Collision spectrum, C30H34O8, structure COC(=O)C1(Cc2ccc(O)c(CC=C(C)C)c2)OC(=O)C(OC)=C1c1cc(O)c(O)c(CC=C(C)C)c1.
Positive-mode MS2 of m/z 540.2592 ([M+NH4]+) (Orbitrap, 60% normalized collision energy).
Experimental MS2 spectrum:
>30%: [175.112 [C12H15O+] 121.065 [C8H9O+] 133.065 [C9H9O+]]
5-30%: [157.101 [C12H13+] 173.096 [C12H13O+] 155.085 [C12H11+] 69.070 [C5H9+] 119.049 [C8H7O+] 91.054 [C7H7+] 158.072 [C11H10O+] 291.066 [C18H11O4+] 105.070 [C8H9+] 147.080 [C10H11O+]]
<5%: [241.050 [C14H9O4+] 301.123 117.070 [C9H9+]]
